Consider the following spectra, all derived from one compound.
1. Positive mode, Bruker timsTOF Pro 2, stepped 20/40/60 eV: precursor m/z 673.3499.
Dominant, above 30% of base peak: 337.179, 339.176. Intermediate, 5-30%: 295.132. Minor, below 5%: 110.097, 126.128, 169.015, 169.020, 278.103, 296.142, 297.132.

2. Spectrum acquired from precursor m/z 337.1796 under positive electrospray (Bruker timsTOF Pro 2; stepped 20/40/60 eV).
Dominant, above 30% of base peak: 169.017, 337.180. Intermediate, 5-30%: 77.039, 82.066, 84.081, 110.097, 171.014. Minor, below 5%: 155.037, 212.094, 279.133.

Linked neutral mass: 336.1713 from 673.3499 as [2M+H]+, 336.1723 from 337.1796 as [M+H]+
Q: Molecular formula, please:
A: C17H25ClN4O
Q: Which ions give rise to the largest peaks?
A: from the [M+H]+ precursor, 169.017 C7H6ClN2O+; 110.097 C7H12N+; 84.081 C5H10N+; 82.066 C5H8N+; 77.039 C6H5+
Q: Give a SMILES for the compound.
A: CC(C)N1C2CCC1CN(C(=O)c1[nH]nc(C3CC3)c1Cl)CC2
